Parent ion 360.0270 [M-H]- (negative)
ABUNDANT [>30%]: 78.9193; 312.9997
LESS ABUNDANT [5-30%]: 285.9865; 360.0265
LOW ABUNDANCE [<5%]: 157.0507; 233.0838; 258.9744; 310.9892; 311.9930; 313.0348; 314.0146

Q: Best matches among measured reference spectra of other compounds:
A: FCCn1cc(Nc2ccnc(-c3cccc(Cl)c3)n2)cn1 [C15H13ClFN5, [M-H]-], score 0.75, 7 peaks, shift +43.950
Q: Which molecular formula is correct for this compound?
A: C15H13BrFN5
Q: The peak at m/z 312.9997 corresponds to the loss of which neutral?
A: C2H4F
Q: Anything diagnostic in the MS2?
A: 78.9193 = bromide
Q: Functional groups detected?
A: benzene ring, pyrazole, pyrimidine, aryl bromide
Q: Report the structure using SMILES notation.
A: FCCn1cc(Nc2ccnc(-c3ccc(Br)cc3)n2)cn1
Q: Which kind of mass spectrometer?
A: Bruker timsTOF Pro 2
Q: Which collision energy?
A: 40 eV
Q: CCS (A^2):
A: 175.7
